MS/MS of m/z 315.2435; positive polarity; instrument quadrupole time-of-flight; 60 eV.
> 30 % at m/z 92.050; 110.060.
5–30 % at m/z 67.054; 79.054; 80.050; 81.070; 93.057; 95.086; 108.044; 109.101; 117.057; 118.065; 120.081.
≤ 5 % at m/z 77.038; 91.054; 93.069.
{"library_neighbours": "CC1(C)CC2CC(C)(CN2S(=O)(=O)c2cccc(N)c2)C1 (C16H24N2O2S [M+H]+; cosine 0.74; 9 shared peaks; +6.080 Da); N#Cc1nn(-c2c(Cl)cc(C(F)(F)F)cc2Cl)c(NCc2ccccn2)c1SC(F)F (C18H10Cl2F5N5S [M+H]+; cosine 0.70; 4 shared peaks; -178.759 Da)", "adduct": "[M+H]+", "neutral_mass": "314.2358", "formula": "C20H30N2O", "groups": "secondary amine, pyridine", "smiles": "c1cncc(C2OCCC2NC2CCC3(CCCCC3)CC2)c1"}
